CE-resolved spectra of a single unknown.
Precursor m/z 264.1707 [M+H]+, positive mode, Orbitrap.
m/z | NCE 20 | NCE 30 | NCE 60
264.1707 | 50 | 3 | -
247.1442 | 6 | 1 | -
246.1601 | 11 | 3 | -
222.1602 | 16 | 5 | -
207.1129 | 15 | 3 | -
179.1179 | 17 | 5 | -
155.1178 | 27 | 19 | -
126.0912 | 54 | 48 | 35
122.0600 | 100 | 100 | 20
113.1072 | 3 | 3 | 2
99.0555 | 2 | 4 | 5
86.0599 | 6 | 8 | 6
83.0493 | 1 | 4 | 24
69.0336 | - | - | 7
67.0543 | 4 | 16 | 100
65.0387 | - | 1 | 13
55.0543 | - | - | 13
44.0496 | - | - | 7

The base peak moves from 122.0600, C7H8NO+, at the lowest energy to 67.0543, C5H7+, at the highest.
{"fragments": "246.1601 C14H20N3O+, 222.1602 C12H20N3O+, 207.1129 C11H15N2O2+, 179.1179 C10H15N2O+, 155.1178 C8H15N2O+, 126.0912 C7H12NO+, 122.0600 C7H8NO+, 83.0493 C5H7O+", "formula": "C14H21N3O2", "smiles": "CC1(C)CC(=O)NCCN1Cc1ncc(C2CC2)o1"}
